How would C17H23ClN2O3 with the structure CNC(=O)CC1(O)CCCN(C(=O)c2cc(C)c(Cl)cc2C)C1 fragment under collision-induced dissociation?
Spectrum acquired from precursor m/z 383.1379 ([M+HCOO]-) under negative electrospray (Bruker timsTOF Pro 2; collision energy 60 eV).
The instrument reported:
>30% at m/z 96.047,124.042,139.032.
5-30% at m/z 72.045,81.022,157.056,185.047,222.069,264.076,264.084.
<5% at m/z 144.046.
